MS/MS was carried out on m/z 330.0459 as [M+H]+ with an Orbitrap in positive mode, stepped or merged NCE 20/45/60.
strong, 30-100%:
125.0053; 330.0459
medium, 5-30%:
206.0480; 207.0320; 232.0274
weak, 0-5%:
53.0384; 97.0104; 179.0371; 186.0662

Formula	C16H12ClN3OS
Smiles	Cc1ccc(C(=O)Nc2cnc(-c3cccc(Cl)c3)nc2)s1
Name	N-[2-(3-chlorophenyl)pyrimidin-5-yl]-5-methylthiophene-2-carboxamide
